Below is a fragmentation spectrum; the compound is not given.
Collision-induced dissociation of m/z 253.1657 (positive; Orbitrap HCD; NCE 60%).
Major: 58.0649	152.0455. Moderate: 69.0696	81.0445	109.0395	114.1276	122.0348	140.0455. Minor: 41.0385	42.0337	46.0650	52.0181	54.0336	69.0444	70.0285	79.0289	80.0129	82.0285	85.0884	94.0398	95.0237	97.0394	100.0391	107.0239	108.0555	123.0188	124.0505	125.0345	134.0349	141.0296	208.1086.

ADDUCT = [M+H]+
NEUTRAL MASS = 252.1586
PRECURSOR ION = C12H21N4O2+
FRAGMENTS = 152.0455 C6H6N3O2+, 140.0455 C5H6N3O2+, 122.0348 C5H4N3O+, 114.1276 C7H16N+, 109.0395 C5H5N2O+, 81.0445 C4H5N2+, 69.0696 C5H9+, 58.0649 C3H8N+
DIAGNOSTIC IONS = 58.0649 = dimethyliminium
FORMULA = C12H20N4O2
RDBE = 5
GROUPS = carboxylic acid, tertiary amine, pyrimidine
SMILES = n1cc(C(=O)O)cnc1NCC(C)(C)CN(C)C
